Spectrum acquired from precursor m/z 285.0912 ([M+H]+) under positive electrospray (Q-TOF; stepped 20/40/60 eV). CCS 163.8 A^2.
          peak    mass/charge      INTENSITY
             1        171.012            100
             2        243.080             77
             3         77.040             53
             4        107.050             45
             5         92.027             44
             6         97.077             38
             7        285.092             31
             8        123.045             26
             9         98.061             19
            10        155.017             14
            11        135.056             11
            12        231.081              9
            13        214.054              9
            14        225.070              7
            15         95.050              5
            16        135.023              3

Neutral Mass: 284.0831
Precursor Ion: C12H17N2O4S+
Fragments: 243.080 C10H15N2O3S+; 171.012 C7H7O3S+; 107.050 C7H7O+; 92.027 C6H4O+; 77.040 C6H5+
Diagnostic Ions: 77.040 = phenyl
Formula: C12H16N2O4S
Rdbe: 6
Groups: lactam; methoxy; sulfonamide; benzene ring
Smiles: COc1ccc(S(=O)(=O)N2CCNC(=O)CC2)cc1
